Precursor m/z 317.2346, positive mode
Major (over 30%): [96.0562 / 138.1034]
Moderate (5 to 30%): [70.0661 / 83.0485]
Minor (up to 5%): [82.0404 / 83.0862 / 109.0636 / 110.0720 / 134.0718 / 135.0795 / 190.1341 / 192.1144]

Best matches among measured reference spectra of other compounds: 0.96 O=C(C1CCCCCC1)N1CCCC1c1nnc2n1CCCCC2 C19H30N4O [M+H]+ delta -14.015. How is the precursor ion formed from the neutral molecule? [M+H]+. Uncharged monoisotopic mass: 316.2263. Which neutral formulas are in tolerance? C15H29FN4O2 (-0.4 ppm), C18H28N4O (+3.2 ppm), C18H36S2 (+4.7 ppm), C17H32O5 (+7.4 ppm), C15H32N4OS (-7.5 ppm); 10 CHNOPSFCl formulas within 10 ppm. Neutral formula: C18H28N4O. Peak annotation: 138.1034 C7H12N3+, 96.0562 C4H6N3+, 70.0661 C4H8N+. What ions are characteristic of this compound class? 70.0661 = pyrrolinium (proline/pyrrolidine immonium). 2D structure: CC1(C)CC(C(=O)N2CCCC2c2nnc3n2CCCCC3)C1. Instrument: Bruker timsTOF Pro 2. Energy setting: 60 eV. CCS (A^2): 180.3.
